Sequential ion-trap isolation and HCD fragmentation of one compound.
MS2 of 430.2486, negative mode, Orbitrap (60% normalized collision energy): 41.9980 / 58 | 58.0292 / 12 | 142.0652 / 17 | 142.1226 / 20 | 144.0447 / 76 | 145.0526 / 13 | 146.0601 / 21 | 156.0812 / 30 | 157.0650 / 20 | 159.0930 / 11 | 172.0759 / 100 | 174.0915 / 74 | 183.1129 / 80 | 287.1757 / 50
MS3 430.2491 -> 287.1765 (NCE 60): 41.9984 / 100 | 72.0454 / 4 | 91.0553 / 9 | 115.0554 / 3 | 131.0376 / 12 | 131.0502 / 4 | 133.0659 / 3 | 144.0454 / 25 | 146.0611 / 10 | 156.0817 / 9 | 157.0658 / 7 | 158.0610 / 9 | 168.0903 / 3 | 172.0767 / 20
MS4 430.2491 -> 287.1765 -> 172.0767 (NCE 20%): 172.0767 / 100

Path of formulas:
C27H32N3O2- -(C10H9N)-> C17H23N2O2- -(C6H13NO)-> C11H10NO-
- Which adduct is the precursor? [M-H]-
- Best-fit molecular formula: C27H33N3O2
- Proposed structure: CC(C)CCNC(=O)C1(C)CCc2ccccc2C(=O)N1CCc1c[nH]c2ccccc12
